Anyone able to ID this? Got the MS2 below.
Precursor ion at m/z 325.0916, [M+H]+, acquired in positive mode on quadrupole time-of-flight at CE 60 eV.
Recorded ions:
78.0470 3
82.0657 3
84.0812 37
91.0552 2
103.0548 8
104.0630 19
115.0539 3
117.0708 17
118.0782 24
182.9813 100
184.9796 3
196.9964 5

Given [M+H]+, one obtains M = 325.0916 - 1.0073 = 324.0843 Da.
Elemental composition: C15H21BrN2O, +1.8 ppm, RDBE 6.
Observed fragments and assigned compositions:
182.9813 C8H8Br+, loss of C7H14N2O
118.0782 C9H10+, loss of C6H12BrN2O
117.0708 C9H9+, loss of C6H13BrN2O
104.0630 C8H8+, loss of C7H14BrN2O
84.0812 C5H10N+, loss of C10H12BrNO
We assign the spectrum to 3-(4-bromo-3-methylphenyl)-N-[(pyrrolidin-2-yl)methyl]propanamide, formula C15H21BrN2O, SMILES Cc1cc(CCC(=O)NCC2CCCN2)ccc1Br.
Record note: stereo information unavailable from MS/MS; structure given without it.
